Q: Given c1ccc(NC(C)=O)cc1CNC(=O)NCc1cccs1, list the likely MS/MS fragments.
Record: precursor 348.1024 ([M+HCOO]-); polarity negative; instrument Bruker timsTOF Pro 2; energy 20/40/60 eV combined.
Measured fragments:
BIG PEAKS [30-100%]: 302.097 [C15H16N3O2S-]
MID-SIZE PEAKS [5-30%]: 260.086 [C13H14N3OS-], 189.067 [C10H9N2O2-], 163.087 [C9H11N2O-], 147.056 [C8H7N2O-], 121.076 [C7H9N2-]
SMALL PEAKS [0-5%]: 119.061 [C7H7N2-], 82.995 [C4H3S-]
Collision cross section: 181.7
